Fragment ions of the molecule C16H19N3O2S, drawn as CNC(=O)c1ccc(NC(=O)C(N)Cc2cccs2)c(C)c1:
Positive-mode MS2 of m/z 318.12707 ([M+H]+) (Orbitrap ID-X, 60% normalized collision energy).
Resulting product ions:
ProductMz|I|Ion
58.02847|33|C2H4NO+
93.05694|47|
97.01027|38|C5H5S+
99.02590|55|C5H7S+
108.08039|59|C7H10N+
126.03677|71|C6H8NS+
134.05965|100|C8H8NO+
146.05968|16|C9H8NO+
